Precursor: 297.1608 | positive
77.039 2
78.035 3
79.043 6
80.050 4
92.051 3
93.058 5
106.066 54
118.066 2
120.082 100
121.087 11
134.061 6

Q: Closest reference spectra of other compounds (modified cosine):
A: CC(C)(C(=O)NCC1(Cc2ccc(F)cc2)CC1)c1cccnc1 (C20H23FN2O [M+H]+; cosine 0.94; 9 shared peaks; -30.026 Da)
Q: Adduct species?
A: [M+H]+
Q: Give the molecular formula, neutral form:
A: C18H20N2O2
Q: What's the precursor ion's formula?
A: C18H21N2O2+
Q: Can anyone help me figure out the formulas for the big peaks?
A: 134.061 C8H8NO+; 120.082 C8H10N+; 106.066 C7H8N+; 93.058 C6H7N+; 79.043 C5H5N+
Q: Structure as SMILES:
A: COc1ccc2c(c1)CCN2C(=O)C(C)(C)c1cccnc1
Q: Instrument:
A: Bruker timsTOF Pro 2
Q: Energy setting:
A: 60 eV
Q: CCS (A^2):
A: 177.4
